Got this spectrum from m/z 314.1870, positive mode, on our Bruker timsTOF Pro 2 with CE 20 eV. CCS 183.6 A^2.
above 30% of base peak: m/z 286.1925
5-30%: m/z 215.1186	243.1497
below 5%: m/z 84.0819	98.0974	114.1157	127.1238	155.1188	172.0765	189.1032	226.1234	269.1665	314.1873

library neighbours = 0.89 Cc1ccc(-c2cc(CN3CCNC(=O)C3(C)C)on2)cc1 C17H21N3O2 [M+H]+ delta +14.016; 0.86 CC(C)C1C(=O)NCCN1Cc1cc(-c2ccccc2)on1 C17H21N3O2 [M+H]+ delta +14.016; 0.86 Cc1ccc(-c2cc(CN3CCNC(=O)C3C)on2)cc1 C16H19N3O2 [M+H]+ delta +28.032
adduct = [M+H]+
formula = C18H23N3O2
fragments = 286.1925 C17H24N3O+; 243.1497 C15H19N2O+; 215.1186 C13H15N2O+
neutral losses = CO (carbon monoxide) to 286.1925
groups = lactam; tertiary amine; benzene ring; piperazine
smiles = c1c(-c2ccc(C)cc2)noc1CN1CCNC(=O)C1C(C)C
